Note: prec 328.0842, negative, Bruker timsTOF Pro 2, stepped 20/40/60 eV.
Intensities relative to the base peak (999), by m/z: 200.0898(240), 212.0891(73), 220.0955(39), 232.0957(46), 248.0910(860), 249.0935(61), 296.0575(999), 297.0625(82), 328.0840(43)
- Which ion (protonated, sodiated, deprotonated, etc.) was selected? [M-H]-
- Predicted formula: C12H18F3NO4S
- Can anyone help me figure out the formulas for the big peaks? 296.0575 C11H13F3NO3S-
- What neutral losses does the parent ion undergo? CH4O (methanol) to 296.0575
- Deduced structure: COC(=O)C1(CS(=O)(=O)NCC2CC(C(F)(F)F)C2)CC1
